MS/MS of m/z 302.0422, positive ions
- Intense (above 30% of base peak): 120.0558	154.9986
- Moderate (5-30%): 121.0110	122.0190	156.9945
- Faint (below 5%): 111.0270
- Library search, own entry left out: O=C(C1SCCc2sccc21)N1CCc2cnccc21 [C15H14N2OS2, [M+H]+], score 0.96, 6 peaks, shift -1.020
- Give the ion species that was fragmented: [M+H]+
- Which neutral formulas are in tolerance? C14H11N3OS2 (+1.9 ppm), C11H12FN3O2S2 (-1.9 ppm), C10H17ClFNO2S2 (-8.0 ppm); 62 CHNOPSFCl formulas within 10 ppm
- Write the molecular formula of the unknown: C14H11N3OS2
- Fragment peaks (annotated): 154.9986 C7H7S2+, 122.0190 C7H6S+, 121.0110 C7H5S+, 120.0558 C6H6N3+, 111.0270 C6H7S+
- Deduced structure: C1Cc2sccc2C(C(=O)Nc2ccncc2C#N)S1
- Which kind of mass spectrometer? Bruker timsTOF Pro 2
- Energy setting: 40 eV
- Collision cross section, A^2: 168.8
